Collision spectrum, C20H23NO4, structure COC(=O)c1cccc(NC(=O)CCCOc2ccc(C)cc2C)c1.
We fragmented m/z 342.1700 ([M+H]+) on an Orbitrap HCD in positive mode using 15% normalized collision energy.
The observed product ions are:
173.0959,10 "C12H13O+" / 191.1064,48 "C12H15O2+" / 220.0968,100 "C12H14NO3+"
